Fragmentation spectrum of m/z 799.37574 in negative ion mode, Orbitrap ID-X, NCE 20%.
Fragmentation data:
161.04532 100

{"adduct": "[M+HCOO]-", "formula": "C38H58O15", "class": "Steroids and steroid derivatives / Steroid lactones", "smiles": "COC1C(O)C(C)OC(OC2C(CO)OC(OC3CC4CCC5C(CCC6(C)C(C7=CC(=O)OC7)CCC56O)C4(C)C(OC(C)=O)C3)C(O)C2O)C1O"}
